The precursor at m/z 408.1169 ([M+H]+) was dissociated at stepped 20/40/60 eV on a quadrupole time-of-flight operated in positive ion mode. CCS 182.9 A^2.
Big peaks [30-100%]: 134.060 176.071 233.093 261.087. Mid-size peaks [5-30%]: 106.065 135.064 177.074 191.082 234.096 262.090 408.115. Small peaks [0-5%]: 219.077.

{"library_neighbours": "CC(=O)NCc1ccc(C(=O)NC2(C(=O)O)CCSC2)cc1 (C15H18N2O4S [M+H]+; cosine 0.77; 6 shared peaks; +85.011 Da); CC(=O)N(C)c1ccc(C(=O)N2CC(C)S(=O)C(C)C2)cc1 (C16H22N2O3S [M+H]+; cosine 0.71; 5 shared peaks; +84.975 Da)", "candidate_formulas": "C19H16F3N3O4 (+0.8 ppm), C12H23ClFN3O9 (-2.6 ppm), C16H26Cl2F3NOS (+7.9 ppm), C12H25Cl2FN5O3P (+9.9 ppm); 176 CHNOPSFCl formulas within 10 ppm", "formula": "C19H16F3N3O4", "rdbe": "12", "smiles": "CC(=O)N1CC(C(=O)NCC(=O)Nc2ccc(F)c(F)c2F)Oc2ccccc21", "name": "2-[(4-acetyl-3,4-dihydro-2H-1,4-benzoxazin-2-yl)formamido]-N-(2,3,4-trifluorophenyl)acetamide"}
